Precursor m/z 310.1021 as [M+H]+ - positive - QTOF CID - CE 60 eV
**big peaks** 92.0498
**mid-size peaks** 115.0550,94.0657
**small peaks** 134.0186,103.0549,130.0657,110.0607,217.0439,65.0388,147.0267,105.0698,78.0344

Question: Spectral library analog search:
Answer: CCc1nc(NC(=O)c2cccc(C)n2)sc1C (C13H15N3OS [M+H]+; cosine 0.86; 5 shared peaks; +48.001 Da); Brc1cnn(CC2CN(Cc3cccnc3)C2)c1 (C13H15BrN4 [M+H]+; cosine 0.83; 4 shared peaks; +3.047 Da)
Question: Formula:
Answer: C17H15N3OS
Question: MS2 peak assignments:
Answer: 94.0657 C6H8N+; 92.0498 C6H6N+
Question: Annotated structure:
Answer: c1cccc(-c2sc(NC(=O)c3cccc(C)n3)nc2C)c1
